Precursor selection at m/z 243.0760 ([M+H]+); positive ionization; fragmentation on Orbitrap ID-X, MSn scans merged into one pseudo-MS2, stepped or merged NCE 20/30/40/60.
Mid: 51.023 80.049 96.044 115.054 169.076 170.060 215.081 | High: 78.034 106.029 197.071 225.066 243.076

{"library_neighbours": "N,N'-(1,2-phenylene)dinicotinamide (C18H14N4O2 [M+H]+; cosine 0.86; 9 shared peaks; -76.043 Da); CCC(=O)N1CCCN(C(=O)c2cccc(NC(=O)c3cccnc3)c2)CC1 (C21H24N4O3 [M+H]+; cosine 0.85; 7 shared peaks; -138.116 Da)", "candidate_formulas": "C9H14F3O2P (+1.5 ppm), C13H10N2O3 (-1.7 ppm), C7H11N6O2P (+2.5 ppm), C5H12ClFN6O2 (-2.9 ppm), C8H19ClN2S2 (+3.7 ppm); 9 CHNOPSFCl formulas within 5 ppm", "formula": "C13H10N2O3", "fragments": "225.066 C13H9N2O2+; 215.081 C12H11N2O2+; 197.071 C12H9N2O+; 169.076 C11H9N2+; 106.029 C6H4NO+; 80.049 C5H6N+; 78.034 C5H4N+", "smiles": "O=C(O)c1cccc(NC(=O)c2cccnc2)c1"}
